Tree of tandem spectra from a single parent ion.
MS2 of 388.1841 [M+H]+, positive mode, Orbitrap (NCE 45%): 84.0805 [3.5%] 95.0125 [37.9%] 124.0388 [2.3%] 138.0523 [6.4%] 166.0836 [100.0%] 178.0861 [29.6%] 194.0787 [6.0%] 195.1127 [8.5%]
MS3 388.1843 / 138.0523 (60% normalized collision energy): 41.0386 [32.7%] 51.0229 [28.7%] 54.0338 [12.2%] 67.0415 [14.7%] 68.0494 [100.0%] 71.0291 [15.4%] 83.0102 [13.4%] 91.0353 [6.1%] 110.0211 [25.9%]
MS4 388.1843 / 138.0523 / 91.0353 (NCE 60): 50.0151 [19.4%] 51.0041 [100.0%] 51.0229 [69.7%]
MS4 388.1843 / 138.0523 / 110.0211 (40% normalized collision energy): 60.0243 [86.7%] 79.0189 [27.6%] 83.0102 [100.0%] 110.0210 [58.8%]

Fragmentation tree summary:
C18H25F3N3O3+, minus C13H18N2O3 gives C5H7F3N+, minus CH2FN gives C4H5F2+
C18H25F3N3O3+, minus C13H18N2O3 gives C5H7F3N+, minus C2H4 gives C3H3F3N+
Formula	C18H24F3N3O3
Smiles	O=C(NC1CCN(C(=O)c2ccoc2)CC1)C1CCCN(CC(F)(F)F)C1
